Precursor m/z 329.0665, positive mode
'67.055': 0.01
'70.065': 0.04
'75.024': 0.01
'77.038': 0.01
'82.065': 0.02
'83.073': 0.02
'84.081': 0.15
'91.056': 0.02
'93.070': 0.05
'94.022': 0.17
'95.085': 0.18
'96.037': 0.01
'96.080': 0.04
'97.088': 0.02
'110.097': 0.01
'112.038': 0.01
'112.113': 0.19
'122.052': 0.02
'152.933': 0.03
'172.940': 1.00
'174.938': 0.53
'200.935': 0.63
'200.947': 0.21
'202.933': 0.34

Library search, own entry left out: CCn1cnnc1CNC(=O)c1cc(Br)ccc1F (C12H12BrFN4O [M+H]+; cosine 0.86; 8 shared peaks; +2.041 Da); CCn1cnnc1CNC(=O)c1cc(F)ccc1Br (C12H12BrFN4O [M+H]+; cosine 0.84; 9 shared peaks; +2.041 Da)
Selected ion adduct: [M+H]+
Empirical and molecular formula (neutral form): C14H18BrFN2O
What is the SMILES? CC(N)C1CCCCN1C(=O)c1cc(F)cc(Br)c1
Instrument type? Bruker timsTOF Pro 2
CE: 60 eV
Collision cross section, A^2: 172.0
